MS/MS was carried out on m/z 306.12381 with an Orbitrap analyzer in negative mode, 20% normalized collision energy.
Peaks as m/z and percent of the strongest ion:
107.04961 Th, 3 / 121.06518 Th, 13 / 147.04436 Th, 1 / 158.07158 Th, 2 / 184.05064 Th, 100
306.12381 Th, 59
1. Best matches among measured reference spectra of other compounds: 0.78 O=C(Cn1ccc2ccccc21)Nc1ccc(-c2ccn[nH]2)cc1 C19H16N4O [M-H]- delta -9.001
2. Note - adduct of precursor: [M-H]-
3. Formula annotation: C18H17N3O2
4. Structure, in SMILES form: COc1cccc(CC(=O)Nc2ccc(-c3ccn[nH]3)cc2)c1
